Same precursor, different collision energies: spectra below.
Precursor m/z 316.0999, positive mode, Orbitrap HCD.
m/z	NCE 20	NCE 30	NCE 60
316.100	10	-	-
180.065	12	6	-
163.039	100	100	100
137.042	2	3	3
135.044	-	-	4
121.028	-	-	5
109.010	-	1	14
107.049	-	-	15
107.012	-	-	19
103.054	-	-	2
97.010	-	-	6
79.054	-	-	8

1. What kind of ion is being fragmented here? [M+H]+
2. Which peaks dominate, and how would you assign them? 180.065 C9H10NO3+, 163.039 C9H7O3+, 109.010 C6H5S+, 107.049 C7H7O+, 107.012 C6H3O2+
3. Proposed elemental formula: C17H17NO3S
4. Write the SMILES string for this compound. O=C(NCC1(c2ccsc2)CC1)c1cccc2c1OCCO2
